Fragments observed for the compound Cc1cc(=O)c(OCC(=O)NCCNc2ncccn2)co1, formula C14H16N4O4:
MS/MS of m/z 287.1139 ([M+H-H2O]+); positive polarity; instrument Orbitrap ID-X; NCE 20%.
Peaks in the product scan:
**Major, 30-100%** 287.114 [C14H15N4O3+]; 161.082 [C8H9N4+]
**Moderate, 5-30%** 122.071 [C6H8N3+]; 162.091
